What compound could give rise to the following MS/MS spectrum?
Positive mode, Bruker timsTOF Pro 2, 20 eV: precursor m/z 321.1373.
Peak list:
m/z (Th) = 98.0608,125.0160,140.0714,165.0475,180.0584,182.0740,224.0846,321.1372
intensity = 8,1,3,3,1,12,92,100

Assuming [M+H]+, what neutral mass results? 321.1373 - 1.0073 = 320.1300 Da.
formula_candidates=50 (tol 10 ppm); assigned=C17H21ClN2O2; error=+2.7 ppm; rdbe=8
Sub-formulas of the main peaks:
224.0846 C12H15ClNO+, loss of C5H7NO
182.0740 C10H13ClN+, loss of C7H9NO2
165.0475 C10H10Cl+, loss of C7H12N2O2
140.0714 C7H10NO2+, loss of C10H12ClN
98.0608 C5H8NO+, loss of C12H14ClNO
Annotation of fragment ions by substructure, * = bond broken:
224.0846 *CC(=O)N1CC(Cc2ccccc2Cl)C1
182.0740 *N1CC(Cc2ccccc2Cl)C1
165.0475 *CC(C*)Cc1ccccc1Cl
140.0714 *C(=O)CC1CCCC(=O)N1
It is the C17H21ClN2O2 compound drawn as O=C1CCCC(CC(=O)N2CC(Cc3ccccc3Cl)C2)N1.
